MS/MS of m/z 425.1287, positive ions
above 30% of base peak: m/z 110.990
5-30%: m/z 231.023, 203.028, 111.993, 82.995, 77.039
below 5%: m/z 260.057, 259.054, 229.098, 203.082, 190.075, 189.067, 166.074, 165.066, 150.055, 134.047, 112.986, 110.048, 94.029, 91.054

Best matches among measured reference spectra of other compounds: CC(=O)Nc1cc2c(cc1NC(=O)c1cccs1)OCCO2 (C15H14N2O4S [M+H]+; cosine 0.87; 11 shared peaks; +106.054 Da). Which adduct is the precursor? [M+H]+. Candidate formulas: C21H20N4O4S (+2.1 ppm), C21H23ClF2N2OS (+6.3 ppm), C12H21ClF4N6O4 (-8.2 ppm), C17H30ClN2O2PS2 (+9.3 ppm); 242 CHNOPSFCl formulas within 10 ppm. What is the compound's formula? C21H20N4O4S. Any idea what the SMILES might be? C1COc2cc(NC(=O)c3cccs3)c(NC(=O)CCC3(CCC#C)N=N3)cc2O1. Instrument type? Bruker timsTOF Pro 2. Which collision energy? 60 eV. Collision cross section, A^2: 195.7.
